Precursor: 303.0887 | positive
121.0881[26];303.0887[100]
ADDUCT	[M+H]+
CANDIDATE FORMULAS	C10H16F2O8 (+0.3 ppm), C12H13F3N4S (+0.4 ppm), C8H12FN8O2P (+3.1 ppm), C9H11F5N4O2 (+4.0 ppm); 27 CHNOPSFCl formulas within 5 ppm
FORMULA	C12H13F3N4S
RDBE	7
SMILES	CN(C)c1cccc(-n2c(C(F)(F)F)nn(C)c2=S)c1
INSTRUMENT	Orbitrap ID-X
COLLISION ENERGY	20% (normalized)
